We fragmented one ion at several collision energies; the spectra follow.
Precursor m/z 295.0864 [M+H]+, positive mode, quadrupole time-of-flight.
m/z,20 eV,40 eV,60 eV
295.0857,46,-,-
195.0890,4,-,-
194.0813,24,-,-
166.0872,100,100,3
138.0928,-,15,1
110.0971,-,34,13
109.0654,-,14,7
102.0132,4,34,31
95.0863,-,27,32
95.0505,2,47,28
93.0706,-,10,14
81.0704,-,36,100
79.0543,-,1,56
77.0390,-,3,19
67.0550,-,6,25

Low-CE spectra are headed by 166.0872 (C9H12NO2+); high-CE spectra are headed by 81.0704 (C6H9+).
fragments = 194.0813 C10H12NO3+; 166.0872 C9H12NO2+; 138.0928 C8H12NO+; 110.0971 C7H12N+; 109.0654 C7H9O+; 102.0132 C2H4N3S+; 95.0863 C7H11+; 95.0505 C6H7O+
formula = C12H14N4O3S
smiles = O=C(CN1C(=O)C2CCCCC2C1=O)Nc1nncs1
